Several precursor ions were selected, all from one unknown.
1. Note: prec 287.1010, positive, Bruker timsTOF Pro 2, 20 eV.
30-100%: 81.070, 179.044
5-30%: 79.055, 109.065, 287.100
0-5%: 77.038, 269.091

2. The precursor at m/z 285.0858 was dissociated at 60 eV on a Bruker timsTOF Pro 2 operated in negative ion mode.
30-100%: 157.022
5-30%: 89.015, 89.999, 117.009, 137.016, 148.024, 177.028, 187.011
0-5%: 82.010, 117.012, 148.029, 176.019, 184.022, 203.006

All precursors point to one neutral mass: 286.0937 from 287.1010 as [M+H]+, 286.0931 from 285.0858 as [M-H]-.
Formula	C13H13F3N2O2
Fragments	from the [M-H]- precursor, 177.028 C6H4F3N2O-, 157.022 C6H3F2N2O-, 137.016 C6H2FN2O-, 89.999 C5NO-, 89.015 C5HN2-
Smiles	O=C(Nc1cc(C(F)(F)F)c[nH]c1=O)C1CC=CCC1
